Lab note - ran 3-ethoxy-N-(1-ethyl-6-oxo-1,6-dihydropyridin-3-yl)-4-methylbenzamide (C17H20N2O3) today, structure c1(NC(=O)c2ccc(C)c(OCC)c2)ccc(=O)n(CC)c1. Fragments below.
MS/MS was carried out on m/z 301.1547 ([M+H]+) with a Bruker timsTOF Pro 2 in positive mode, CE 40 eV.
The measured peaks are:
91.055;7 = C7H7+
107.050;10 = C7H7O+
109.041;3 = C5H5N2O+
112.040;6
119.025;3 = C6H3N2O+
135.045;100 = C8H7O2+
135.082;7 = C9H11O+
137.036;16 = C6H5N2O2+
138.080;5 = C7H10N2O+
163.077;48 = C10H11O2+
165.067;6 = C8H9N2O2+
172.077;4
227.083;13 = C13H11N2O2+
245.093;13 = C13H13N2O3+
273.124;19 = C15H17N2O3+
301.156;10 = C17H21N2O3+
